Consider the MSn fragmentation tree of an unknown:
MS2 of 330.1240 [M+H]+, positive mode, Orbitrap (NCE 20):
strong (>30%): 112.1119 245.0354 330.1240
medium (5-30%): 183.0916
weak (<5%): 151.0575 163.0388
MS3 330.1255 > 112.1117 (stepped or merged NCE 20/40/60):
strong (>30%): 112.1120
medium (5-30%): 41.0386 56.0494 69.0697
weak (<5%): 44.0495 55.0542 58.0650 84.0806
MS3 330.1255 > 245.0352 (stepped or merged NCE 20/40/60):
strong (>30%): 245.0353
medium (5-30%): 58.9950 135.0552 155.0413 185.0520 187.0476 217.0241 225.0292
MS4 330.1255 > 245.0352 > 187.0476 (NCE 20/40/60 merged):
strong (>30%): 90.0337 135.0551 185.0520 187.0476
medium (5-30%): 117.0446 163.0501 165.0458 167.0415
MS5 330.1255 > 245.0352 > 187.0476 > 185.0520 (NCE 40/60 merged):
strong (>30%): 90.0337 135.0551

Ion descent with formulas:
C15H19F3N3S+ -(C8H5F3N2S)-> C7H14N+
C15H19F3N3S+ -(C5H11N)-> C10H8F3N2S+ -(C2H2S)-> C8H6F3N2+
{"formula": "C15H18F3N3S", "smiles": "Cc1cc(C(F)(F)F)nc(SCCN2CCCCC2)c1C#N"}
